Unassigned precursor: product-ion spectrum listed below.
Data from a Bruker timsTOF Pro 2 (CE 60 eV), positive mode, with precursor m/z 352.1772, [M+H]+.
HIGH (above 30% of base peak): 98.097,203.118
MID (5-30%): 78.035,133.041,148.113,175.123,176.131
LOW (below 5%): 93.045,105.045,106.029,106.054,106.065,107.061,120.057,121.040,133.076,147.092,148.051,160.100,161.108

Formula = C19H21N5O2
Smiles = CC1CCN(c2ccc(C(=O)N3CC(=O)Nc4cnccc43)cn2)CC1
